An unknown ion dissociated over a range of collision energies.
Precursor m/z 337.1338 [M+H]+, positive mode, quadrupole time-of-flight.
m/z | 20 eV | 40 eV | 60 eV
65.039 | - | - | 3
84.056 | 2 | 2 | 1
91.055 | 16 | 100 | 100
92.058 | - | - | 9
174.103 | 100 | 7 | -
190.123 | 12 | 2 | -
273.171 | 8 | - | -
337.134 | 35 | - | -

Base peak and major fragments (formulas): 91.055 C7H7+. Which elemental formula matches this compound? C15H20N4O3S. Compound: 3-[(2S,4R)-4-methoxy-1-phenylmethanesulfonylpyrrolidin-2-yl]-4-methyl-4H-1,2,4-triazole. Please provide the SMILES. COC1CC(c2nncn2C)N(S(=O)(=O)Cc2ccccc2)C1.
